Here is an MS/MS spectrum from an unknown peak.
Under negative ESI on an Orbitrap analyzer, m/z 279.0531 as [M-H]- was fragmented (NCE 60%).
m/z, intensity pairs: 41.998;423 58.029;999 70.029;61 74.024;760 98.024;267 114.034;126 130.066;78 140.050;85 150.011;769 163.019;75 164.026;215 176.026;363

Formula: C13H13ClN2O3
Smiles: O=C(C)NC(Cc1c[nH]c2c(Cl)cccc12)C(=O)O
